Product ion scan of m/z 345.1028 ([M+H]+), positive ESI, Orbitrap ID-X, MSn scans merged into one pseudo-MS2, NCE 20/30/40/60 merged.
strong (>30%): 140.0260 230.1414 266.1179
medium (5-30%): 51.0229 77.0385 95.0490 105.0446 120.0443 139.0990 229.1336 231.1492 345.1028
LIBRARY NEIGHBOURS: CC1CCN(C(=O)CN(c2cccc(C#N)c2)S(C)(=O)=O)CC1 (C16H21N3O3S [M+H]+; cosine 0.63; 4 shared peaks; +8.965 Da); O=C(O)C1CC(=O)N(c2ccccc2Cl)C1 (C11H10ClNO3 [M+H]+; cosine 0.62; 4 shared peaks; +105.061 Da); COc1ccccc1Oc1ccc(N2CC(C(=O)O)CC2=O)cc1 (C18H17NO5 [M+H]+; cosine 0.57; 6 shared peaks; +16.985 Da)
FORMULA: C15H21ClN2O3S
FRAGMENTS: 266.1179 C14H19ClN2O+; 230.1414 C14H18N2O+; 140.0260 C7H7ClN+
SMILES: CC1CCN(C(=O)CN(c2ccccc2Cl)S(C)(=O)=O)CC1
